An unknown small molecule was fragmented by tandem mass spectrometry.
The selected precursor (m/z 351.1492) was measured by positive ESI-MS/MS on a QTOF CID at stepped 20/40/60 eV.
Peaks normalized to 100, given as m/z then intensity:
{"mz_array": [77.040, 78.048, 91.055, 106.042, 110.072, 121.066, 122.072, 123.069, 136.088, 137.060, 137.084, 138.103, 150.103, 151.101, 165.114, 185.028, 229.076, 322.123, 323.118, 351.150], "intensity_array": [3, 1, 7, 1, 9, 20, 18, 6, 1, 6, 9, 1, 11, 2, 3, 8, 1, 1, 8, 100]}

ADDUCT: [M+H]+
NEUTRAL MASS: 350.1413
PRECURSOR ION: C16H23N4O3S+
FRAGMENTS: 150.103 C8H12N3+, 137.084 C6H9N4+, 122.072 C6H8N3+, 121.066 C8H9O+, 110.072 C5H8N3+
DIAGNOSTIC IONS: 77.040 = phenyl
FORMULA: C16H22N4O3S
RDBE: 8
GROUPS: methoxy, sulfonamide, benzene ring
SMILES: COc1ccc(S(=O)(=O)NCc2nnc(C3CCC3)n2C)c(C)c1
